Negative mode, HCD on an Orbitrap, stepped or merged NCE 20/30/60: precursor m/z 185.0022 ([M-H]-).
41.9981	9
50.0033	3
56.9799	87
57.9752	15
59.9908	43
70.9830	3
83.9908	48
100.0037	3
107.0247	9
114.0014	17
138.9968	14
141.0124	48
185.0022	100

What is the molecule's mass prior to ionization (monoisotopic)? 186.0099
Which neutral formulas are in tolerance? C9H2F4 (+1.1 ppm), C4H8F2N2S2 (-1.2 ppm), C6H6N2O3S (-2.3 ppm); 5 CHNOPSFCl formulas within 5 ppm
Molecular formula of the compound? C6H6N2O3S
Parent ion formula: C6H5N2O3S-
Major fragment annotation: 141.0124 C5H5N2OS-, 138.9968 C5H3N2OS-, 114.0014 C4H4NOS-, 83.9908 C3H2NS-, 41.9981 CNO-
Any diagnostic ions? 41.9981 = cyanate
Structure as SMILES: c1nc(C(=O)NCC(=O)O)cs1
Known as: 2-(1,3-thiazol-4-ylformamido)acetic acid
